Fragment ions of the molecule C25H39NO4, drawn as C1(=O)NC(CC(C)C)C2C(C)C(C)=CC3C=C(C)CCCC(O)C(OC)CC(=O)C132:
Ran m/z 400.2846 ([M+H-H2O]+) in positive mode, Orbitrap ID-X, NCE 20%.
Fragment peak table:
mz,intensity,formula
95.0855,13,
96.0443,14,C5H6NO+
138.0913,100,
166.0863,97,
180.1019,12,
187.1483,81,
203.1796,19,
211.1482,63,
218.1177,89,C13H16NO2+
224.1281,14,
229.1589,31,C16H21O+
272.1641,11,C17H22NO2+
274.1805,13,C17H24NO2+
280.1697,12,C19H22NO+
286.1807,11,C18H24NO2+
298.1803,74,C19H24NO2+
350.2476,83,C24H32NO+
368.2578,81,C24H34NO2+
382.2749,11,C25H36NO2+
400.2844,36,C25H38NO3+
